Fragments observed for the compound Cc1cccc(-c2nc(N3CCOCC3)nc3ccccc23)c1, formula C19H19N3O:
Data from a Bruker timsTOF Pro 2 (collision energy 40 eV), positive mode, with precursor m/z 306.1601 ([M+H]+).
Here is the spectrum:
[
add_peak(77.0386, 7) [C6H5+]
add_peak(219.0921, 35) [C15H11N2+]
add_peak(220.1037, 18)
add_peak(221.1080, 12) [C15H13N2+]
add_peak(235.1225, 10)
add_peak(260.1180, 6) [C17H14N3+]
add_peak(262.1343, 100) [C17H16N3+]
add_peak(306.1606, 30) [C19H20N3O+]
]
Ion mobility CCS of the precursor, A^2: 177.2
